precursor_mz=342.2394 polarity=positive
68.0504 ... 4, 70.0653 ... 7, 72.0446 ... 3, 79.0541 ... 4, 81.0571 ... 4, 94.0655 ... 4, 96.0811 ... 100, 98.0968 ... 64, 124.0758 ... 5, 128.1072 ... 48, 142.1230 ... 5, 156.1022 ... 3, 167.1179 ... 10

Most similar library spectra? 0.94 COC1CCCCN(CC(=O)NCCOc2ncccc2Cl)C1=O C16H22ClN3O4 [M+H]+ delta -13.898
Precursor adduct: [M+H]+
neutral_monoisotopic_mass: 341.2315
Formula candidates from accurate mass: C10H31N9O2S (-0.1 ppm), C17H31N3O4 (+2.0 ppm), C10H28FN9O3 (+6.5 ppm); 19 CHNOPSFCl formulas within 10 ppm
Formula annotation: C17H31N3O4
Major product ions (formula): 167.1179 C9H15N2O+; 142.1230 C8H16NO+; 128.1072 C7H14NO+; 124.0758 C7H10NO+; 98.0968 C6H12N+; 96.0811 C6H10N+; 81.0571 C5H7N+; 70.0653 C4H8N+
functional_groups: amide; lactam; methoxy; tertiary amine; morpholine
Best-matching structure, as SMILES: O=C(CN1CCCCC(OC)C1=O)NCCN1CCOCC1(C)C
Instrument: Bruker timsTOF Pro 2
Energy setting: 60 eV
Collision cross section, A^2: 175.3
